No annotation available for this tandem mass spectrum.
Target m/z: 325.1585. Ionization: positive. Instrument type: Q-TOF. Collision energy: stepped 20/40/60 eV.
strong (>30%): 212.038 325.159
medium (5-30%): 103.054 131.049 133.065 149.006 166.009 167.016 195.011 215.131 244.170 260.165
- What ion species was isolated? [M+H]+
- Predicted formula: C16H24N2O3S
- Assigned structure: CCC1CCCCN1C(=O)c1cc(S(N)(=O)=O)c(C)cc1C
